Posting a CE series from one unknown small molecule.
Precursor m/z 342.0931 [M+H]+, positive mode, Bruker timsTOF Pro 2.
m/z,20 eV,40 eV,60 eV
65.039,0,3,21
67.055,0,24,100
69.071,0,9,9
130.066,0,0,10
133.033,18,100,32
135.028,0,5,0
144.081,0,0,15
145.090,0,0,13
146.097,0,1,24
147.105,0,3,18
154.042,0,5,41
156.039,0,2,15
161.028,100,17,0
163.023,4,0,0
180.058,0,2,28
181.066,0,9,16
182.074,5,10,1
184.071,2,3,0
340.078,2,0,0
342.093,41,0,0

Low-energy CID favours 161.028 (C6H9O3S+), whereas high-energy CID favours 67.055 (C5H7+).
1. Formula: C16H20ClNO3S
2. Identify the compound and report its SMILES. Cc1cc(Cl)cc2c1N(C(=O)C1CCS(=O)(=O)CC1)CCC2
